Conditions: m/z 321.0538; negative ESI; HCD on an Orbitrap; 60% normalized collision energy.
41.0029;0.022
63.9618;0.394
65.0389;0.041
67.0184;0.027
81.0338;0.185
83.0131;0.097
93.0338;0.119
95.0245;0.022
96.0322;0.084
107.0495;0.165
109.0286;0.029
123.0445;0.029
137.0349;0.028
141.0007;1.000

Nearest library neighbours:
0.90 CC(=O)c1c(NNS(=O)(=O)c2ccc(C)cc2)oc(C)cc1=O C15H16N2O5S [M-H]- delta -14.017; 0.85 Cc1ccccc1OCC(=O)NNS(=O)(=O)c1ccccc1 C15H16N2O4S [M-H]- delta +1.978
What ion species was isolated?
[M-H]-
Which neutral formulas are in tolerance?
C17H19ClS2 (-1.8 ppm), C16H11N4O2P (-2.8 ppm), C12H16F2N2O2S2 (-3.3 ppm), C14H14N2O5S (-3.9 ppm), C11H15ClF4O4 (+4.9 ppm); 46 CHNOPSFCl formulas within 5 ppm
Formula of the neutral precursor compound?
C14H14N2O5S
What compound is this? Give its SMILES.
CC(=NNS(=O)(=O)c1ccccc1)c1c(O)cc(C)oc1=O
Common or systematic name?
N'-[1-(4-hydroxy-6-methyl-2-oxo-2H-pyran-3-yl)ethylidene]benzenesulfonohydrazide
